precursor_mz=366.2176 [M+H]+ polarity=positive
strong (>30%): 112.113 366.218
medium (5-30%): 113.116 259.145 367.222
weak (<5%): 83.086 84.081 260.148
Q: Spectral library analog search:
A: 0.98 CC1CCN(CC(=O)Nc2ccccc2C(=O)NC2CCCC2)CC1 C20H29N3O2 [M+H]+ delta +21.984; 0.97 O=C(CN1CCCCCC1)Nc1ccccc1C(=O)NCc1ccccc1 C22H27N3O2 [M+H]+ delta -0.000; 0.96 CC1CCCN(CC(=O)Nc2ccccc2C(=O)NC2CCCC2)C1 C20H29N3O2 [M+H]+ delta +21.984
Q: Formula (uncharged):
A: C22H27N3O2
Q: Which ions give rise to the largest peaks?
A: 259.145 C15H19N2O2+; 112.113 C7H14N+
Q: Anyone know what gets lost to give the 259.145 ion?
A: C7H9N
Q: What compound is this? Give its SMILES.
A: CC1CCCCN1CC(=O)Nc1ccccc1C(=O)NCc1ccccc1
Q: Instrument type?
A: Bruker timsTOF Pro 2
Q: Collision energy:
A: 20/40/60 eV combined
Q: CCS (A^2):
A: 200.0
